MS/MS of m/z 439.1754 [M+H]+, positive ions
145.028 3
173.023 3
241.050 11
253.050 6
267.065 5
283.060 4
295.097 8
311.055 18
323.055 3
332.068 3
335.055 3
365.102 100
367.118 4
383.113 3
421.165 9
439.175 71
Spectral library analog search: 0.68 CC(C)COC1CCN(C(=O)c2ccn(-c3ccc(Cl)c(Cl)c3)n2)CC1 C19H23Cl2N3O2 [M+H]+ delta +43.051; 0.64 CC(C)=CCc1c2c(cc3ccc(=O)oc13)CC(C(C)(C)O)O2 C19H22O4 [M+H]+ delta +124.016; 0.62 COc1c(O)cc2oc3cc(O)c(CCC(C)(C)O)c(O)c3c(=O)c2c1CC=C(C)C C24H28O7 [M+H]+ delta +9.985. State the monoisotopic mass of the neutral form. 438.1679. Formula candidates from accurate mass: C25H26O7 (+0.6 ppm), C19H33ClFN2O2PS (+1.9 ppm), C15H24F6N4O4 (-4.7 ppm); 108 CHNOPSFCl formulas within 5 ppm. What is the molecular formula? C25H26O7. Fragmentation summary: 421.165 C25H25O6+; 365.102 C21H17O6+; 311.055 C17H11O6+; 295.097 C18H15O4+; 241.050 C14H9O4+. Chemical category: Flavones. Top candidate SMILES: C=C(C)C(O)Cc1c(O)cc(O)c2c(=O)c(CC=C(C)C)c(-c3ccc(O)cc3O)oc12. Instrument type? Orbitrap ID-X. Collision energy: stepped or merged NCE 20/30/60.
